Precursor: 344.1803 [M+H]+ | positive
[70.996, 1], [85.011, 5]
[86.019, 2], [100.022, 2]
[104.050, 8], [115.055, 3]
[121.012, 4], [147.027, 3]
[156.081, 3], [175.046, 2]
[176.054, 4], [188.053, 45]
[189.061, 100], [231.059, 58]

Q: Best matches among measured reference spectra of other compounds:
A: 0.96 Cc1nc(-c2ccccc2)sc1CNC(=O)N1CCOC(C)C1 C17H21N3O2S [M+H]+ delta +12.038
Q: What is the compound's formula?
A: C19H25N3OS
Q: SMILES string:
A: N(C)(C(=O)NCc1sc(-c2ccccc2)nc1C)C1CCCCC1
Q: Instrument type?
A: Bruker timsTOF Pro 2
Q: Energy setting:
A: 60 eV
Q: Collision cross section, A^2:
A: 190.9
